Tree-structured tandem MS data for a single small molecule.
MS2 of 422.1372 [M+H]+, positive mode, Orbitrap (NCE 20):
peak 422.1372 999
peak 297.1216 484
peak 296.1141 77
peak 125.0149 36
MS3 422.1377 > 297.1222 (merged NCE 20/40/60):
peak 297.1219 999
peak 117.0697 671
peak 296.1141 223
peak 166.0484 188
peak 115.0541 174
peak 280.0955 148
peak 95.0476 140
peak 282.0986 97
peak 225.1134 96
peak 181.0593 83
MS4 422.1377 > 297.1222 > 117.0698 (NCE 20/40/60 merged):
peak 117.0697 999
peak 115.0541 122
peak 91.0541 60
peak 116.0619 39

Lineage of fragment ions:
C22H21ClN5O2+ -(C7H6Cl)-> C15H15N5O2+ -(C6H6N5O2)-> C9H9+
- MolecularFormula: C22H20ClN5O2
- What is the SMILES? Cn1c(=O)[nH]c(=O)c2c1nc(N1CCc3ccccc3C1)n2Cc1ccccc1Cl
